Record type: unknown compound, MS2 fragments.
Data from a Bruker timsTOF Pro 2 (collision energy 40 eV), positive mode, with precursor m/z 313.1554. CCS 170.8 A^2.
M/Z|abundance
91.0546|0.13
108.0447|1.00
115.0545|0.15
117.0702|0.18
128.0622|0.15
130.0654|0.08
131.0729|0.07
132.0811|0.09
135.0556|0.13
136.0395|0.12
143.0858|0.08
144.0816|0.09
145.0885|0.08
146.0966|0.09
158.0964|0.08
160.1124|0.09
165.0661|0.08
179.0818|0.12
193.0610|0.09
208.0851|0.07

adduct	[M+H]+
formula	C18H20N2O3
smiles	COc1ccnc(C(=O)N2CCOC(C)(c3ccccc3)C2)c1
